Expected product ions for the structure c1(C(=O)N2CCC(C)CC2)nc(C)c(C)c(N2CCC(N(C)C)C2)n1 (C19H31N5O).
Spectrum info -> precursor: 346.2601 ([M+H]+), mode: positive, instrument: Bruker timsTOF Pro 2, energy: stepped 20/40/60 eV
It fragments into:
134.0727:3[C7H8N3+] 174.0994:7 176.1164:3 189.1146:4[C10H13N4+] 203.1301:4[C11H15N4+] 204.1368:6 261.1719:8[C14H21N4O+] 273.1719:12[C15H21N4O+] 275.1874:6[C15H23N4O+] 301.2031:20[C17H25N4O+] 318.2299:4[C17H28N5O+] 346.2617:100[C19H32N5O+]
